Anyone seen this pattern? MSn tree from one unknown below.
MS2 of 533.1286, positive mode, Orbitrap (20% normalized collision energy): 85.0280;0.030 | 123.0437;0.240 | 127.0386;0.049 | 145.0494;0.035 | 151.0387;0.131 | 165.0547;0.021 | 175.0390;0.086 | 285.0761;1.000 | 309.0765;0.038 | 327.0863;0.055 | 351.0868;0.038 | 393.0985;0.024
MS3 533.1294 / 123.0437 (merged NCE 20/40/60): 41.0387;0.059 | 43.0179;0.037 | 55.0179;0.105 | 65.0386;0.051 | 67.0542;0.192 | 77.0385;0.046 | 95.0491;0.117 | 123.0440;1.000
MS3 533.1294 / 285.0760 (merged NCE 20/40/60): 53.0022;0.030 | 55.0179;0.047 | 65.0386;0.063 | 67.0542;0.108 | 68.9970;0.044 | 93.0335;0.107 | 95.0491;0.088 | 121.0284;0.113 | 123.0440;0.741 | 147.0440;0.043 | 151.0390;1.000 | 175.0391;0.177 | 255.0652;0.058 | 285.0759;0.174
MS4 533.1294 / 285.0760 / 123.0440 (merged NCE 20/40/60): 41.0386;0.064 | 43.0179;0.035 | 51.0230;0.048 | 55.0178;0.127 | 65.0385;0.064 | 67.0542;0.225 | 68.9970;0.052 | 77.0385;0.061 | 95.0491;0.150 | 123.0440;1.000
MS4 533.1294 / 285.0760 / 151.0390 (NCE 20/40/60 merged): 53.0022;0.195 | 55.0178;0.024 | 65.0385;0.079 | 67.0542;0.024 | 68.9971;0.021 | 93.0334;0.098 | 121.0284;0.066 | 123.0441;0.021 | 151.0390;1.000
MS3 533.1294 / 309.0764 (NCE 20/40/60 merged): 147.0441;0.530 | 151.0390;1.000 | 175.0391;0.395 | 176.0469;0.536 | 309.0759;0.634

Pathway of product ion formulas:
C25H25O13+, minus C18H18O11 gives C7H7O2+
C25H25O13+, minus C9H12O8 gives C16H13O5+, minus C9H6O3 gives C7H7O2+
C25H25O13+, minus C9H12O8 gives C16H13O5+, minus C8H6O2 gives C8H7O3+
C25H25O13+, minus C7H12O8 gives C18H13O5+
Precursor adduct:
[M+H]+
Formula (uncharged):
C25H24O13
What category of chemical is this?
Furanoisoflavonoids
Write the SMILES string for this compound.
O=C(O)CC(=O)OCC1OC(Oc2ccc3c(c2)OCC2c4cc5c(cc4OC32)OCO5)C(O)C(O)C1O
